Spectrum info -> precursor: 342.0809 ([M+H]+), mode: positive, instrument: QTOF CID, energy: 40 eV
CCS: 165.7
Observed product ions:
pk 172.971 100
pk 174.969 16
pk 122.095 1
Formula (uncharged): C14H20BrN3O2. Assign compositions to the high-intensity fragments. 172.971 C5H6BrN2+. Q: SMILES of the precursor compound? OC(=O)C1C2CCCCC2CN1Cc1c(Br)cnn1C.
